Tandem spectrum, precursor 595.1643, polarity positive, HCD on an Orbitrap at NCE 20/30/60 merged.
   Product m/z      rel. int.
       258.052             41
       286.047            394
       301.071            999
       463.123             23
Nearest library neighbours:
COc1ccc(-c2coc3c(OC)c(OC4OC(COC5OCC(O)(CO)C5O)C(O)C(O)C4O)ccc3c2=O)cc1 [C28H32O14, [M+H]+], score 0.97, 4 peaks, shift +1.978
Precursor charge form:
[M+H]+
Which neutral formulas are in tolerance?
C23H32ClFN4O9S (+1.3 ppm), C30H26ClF3N6S (-1.7 ppm), C27H30O15 (-2.4 ppm), C20H29ClF6N8S2 (+3.5 ppm), C22H29F3N6O6S2 (+4.7 ppm); 452 CHNOPSFCl formulas within 5 ppm
Proposed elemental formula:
C27H30O15
Elemental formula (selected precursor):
C27H31O15+
Fragment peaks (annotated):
301.071 C16H13O6+; 286.047 C15H10O6+; 258.052 C14H10O5+
So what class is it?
Flavonoids
Assign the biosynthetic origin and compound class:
Shikimates and Phenylpropanoids; Flavonoids; Flavones
Q: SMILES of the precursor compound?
COc1cc(-c2cc(=O)c3c(O)cc(OC4OC(CO)C(O)C(O)C4OC4OCC(O)(CO)C4O)cc3o2)ccc1O
Name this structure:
3'-Methoxyapiin
Which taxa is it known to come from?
Apium graveolens
